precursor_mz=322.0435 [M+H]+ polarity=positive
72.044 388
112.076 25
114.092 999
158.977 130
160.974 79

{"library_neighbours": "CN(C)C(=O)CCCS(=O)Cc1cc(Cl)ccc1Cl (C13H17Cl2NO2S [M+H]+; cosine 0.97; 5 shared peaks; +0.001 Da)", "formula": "C13H17Cl2NO2S", "smiles": "CN(C)C(=O)CCCS(=O)Cc1ccc(Cl)c(Cl)c1", "name": "4-[(3,4-dichlorophenyl)methanesulfinyl]-N,N-dimethylbutanamide", "instrument": "Bruker timsTOF Pro 2", "collision_energy": "40 eV", "ccs": "165.6"}
